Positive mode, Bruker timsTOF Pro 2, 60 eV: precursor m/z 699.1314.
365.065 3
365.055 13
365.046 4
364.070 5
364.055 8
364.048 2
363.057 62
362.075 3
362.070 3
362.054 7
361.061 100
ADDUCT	[2M+Na]+
NEUTRAL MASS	338.0701
FORMULA	C15H16Cl2N4O
RDBE	9
